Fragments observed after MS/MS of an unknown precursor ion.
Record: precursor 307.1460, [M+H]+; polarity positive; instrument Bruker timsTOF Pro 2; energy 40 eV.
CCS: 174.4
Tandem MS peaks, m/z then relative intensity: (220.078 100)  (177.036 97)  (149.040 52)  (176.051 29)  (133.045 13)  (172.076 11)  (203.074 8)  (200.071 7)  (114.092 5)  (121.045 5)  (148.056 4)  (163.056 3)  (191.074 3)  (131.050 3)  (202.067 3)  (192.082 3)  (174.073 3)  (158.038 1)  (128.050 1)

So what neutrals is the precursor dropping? C4H9NO (morpholine) to 220.078. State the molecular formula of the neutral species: C16H19FN2O3. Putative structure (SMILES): O=C(NCCN1CCOCC1)C1=Cc2cc(F)ccc2OC1. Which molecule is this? 6-fluoro-N-[2-(morpholin-4-yl)ethyl]-2H-chromene-3-carboxamide.
